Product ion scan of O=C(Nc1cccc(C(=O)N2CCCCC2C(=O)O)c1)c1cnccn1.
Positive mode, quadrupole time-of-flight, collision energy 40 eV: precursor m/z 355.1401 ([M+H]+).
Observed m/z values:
weak, ≤ 5 %: [146.024 [C8H4NO2+]; 79.029 [C4H3N2+]; 143.061 [C9H7N2+]; 107.024 [C5H3N2O+]]
medium, 5–30 %: [198.067 [C11H8N3O+]]
strong, > 30 %: [171.056 [C10H7N2O+]; 226.062 [C12H8N3O2+]]
CCS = 186.9
